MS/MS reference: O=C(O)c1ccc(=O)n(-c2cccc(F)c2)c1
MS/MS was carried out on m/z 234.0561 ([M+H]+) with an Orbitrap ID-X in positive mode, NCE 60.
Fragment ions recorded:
intense (> 30 %): 51.0228, 78.0336, 113.0395, 122.0399, 133.0446, 140.0341
moderate (5–30 %): 75.0227, 95.0125, 112.0391, 160.0555, 188.0505
